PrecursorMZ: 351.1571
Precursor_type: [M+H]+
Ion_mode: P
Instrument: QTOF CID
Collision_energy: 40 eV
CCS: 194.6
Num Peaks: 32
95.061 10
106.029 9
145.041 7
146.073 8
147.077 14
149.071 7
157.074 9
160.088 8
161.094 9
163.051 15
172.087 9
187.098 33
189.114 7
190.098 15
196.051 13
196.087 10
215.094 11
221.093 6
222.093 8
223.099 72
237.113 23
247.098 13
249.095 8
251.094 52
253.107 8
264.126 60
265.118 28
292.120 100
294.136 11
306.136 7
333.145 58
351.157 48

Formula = C18H18N6O2
Fragments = 333.145 C18H17N6O+, 292.120 C16H14N5O+, 264.126 C15H14N5+
Groups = amide, pyridine, pyrazole
Smiles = CNC(=O)c1ccc(C(=O)Nc2ccc(-n3nc(C)cc3C)nc2)cn1
